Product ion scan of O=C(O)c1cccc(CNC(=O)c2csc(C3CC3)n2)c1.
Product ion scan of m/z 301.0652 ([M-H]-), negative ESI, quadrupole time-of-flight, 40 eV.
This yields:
66.0347 -> 44 | 70.9982 -> 85 | 77.0391 -> 28 "C6H5-" | 78.0355 -> 85 | 82.9961 -> 653 | 83.9923 -> 82 "C3H2NS-" | 90.0346 -> 140 | 97.0115 -> 24 |
124.0227 -> 999 "C6H6NS-" | 124.0282 -> 165 | 132.0457 -> 21 "C8H6NO-" | 133.0397 -> 34 | 165.0140 -> 23 "C7H5N2OS-" | 166.0212 -> 112 "C7H6N2OS-" | 167.0294 -> 74 "C7H7N2OS-" | 217.0425 -> 34
Collision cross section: 179.7
